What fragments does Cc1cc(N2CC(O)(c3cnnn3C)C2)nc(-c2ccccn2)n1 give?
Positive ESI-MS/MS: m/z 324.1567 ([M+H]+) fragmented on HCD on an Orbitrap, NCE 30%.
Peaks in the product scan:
ABUNDANT, > 30 %	187.0980 [C10H11N4+] / 199.0981 [C11H11N4+] / 210.1029 [C13H12N3+] / 237.1139 / 265.1089
LESS ABUNDANT, 5–30 %	110.0600 / 133.0761 / 170.0715 [C10H8N3+] / 184.0872 [C11H10N3+] / 196.0871 [C12H10N3+] / 213.1139 [C12H13N4+] / 241.1088 [C13H13N4O+] / 324.1574 [C16H18N7O+]
LOW ABUNDANCE, ≤ 5 %	82.0650 / 105.0450 [C6H5N2+] / 172.0871 [C10H10N3+] / 185.0951 / 222.0906 / 236.1060 / 278.1411
